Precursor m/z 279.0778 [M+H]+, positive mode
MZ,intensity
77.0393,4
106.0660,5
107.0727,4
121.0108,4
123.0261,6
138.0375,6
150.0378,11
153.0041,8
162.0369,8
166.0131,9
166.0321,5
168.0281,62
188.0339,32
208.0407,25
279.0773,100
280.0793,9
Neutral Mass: 278.0701
Formula: C11H13F3N2OS
Fragments: 208.0407 C8H9F3NS+; 188.0339 C8H8F2NS+; 168.0281 C8H7FNS+
Groups: amide; secondary amine; thioether; benzene ring; trifluoromethyl
Name: N-{4-methyl-2-[(trifluoromethyl)sulfanyl]phenyl}-2-(methylamino)acetamide
Smiles: CNCC(=O)Nc1ccc(C)cc1SC(F)(F)F
Instrument: Bruker timsTOF Pro 2
Collision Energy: 20/40/60 eV combined
Ccs: 164.6
